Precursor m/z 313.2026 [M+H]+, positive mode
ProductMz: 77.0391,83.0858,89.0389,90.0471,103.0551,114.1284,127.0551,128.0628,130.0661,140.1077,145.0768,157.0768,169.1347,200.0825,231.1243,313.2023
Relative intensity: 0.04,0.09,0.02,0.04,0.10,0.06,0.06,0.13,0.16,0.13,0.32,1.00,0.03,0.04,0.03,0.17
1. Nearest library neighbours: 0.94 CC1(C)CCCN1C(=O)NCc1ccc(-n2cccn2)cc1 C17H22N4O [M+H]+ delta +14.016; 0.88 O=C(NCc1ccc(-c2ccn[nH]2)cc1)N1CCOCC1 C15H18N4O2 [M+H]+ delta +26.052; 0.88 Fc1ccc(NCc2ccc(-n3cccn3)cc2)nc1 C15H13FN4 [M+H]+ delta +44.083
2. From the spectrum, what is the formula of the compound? C18H24N4O
3. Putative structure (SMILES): CN(C(=O)NCc1ccc(-n2cccn2)cc1)C1CCCCC1
4. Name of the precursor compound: 3-cyclohexyl-3-methyl-1-{[4-(1H-pyrazol-1-yl)phenyl]methyl}urea
5. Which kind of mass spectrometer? Bruker timsTOF Pro 2
6. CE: 20/40/60 eV combined
7. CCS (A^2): 183.6
